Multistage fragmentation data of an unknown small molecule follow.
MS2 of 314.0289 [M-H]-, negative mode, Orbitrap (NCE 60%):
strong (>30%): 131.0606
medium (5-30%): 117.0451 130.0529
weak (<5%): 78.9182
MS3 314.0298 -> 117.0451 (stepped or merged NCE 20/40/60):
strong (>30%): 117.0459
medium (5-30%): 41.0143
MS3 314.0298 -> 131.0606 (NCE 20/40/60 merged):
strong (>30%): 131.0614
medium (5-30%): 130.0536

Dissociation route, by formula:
C15H13BrN3- -(C8H8BrN)-> C7H5N2-
C15H13BrN3- -(C7H6BrN)-> C8H7N2-
formula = C15H14BrN3
smiles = Brc1ccc(CNCc2nc3ccccc3[nH]2)cc1
